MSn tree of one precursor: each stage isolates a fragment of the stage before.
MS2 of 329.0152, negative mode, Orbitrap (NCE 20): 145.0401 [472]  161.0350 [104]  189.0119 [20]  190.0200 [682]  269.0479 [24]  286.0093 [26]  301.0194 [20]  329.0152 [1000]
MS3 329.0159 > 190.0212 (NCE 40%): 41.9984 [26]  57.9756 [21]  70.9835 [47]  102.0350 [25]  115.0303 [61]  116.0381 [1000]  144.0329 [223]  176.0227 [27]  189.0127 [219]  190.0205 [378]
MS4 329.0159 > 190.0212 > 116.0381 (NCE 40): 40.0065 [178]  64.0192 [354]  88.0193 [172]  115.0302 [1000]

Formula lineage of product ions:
C16H10ClN2O2S- -(C7H4ClO)-> C9H6N2OS- -(C2H2OS)-> C7H4N2-
- Which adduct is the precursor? [M-H]-
- Deduce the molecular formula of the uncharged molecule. C16H11ClN2O2S
- Which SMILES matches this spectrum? O=C(CSc1nc(=O)c2ccccc2[nH]1)c1ccc(Cl)cc1
